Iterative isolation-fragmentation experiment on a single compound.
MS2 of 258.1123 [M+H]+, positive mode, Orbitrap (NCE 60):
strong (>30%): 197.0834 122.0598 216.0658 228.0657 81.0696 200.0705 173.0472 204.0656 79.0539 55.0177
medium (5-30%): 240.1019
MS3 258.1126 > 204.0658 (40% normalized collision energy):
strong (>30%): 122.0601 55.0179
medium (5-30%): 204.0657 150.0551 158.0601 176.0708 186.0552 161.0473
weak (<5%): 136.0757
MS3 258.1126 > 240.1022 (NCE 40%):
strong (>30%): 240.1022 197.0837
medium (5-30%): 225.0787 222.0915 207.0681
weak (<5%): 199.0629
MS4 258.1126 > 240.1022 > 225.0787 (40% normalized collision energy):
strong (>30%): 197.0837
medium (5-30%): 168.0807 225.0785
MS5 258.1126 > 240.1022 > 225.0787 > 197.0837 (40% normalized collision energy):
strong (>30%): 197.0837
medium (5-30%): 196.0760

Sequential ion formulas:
C15H16NO3+ -(C4H6)-> C11H10NO3+
C15H16NO3+ -(H2O)-> C15H14NO2+ -(CH3)-> C14H11NO2+ -(CO)-> C13H11NO+
- what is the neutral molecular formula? C15H15NO3
- Which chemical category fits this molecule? Quinolines and derivatives / Quinolones and derivatives
- Give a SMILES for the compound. c1cc(OC)cc2c3c(c(=O)[nH]c12)C=CC(C)(C)O3
- Name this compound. Haplamine
- Occurs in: Haplophyllum acutifolium, Haplophyllum villosum, among others
